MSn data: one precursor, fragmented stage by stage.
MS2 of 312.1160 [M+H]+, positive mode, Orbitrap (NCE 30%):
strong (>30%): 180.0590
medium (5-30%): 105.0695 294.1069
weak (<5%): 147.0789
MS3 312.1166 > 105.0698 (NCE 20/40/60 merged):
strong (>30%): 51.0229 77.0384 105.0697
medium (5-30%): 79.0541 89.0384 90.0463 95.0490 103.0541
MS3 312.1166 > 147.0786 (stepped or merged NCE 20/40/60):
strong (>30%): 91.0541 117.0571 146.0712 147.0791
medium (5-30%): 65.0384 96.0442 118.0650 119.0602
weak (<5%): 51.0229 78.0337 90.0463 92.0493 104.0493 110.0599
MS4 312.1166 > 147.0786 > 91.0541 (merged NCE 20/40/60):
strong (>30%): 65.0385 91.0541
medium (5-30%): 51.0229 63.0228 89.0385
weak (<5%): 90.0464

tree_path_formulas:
C17H18N3OS+ -(C9H9N3OS)-> C8H9+
FORMULA	C17H17N3OS
SMILES	Cc1sc(-c2ccn[nH]2)cc1NC(=O)CCc1ccccc1
NAME	N-[2-METHYL-5-(1H-PYRAZOL-5-YL)THIOPHEN-3-YL]-3-PHENYLPROPANAMIDE
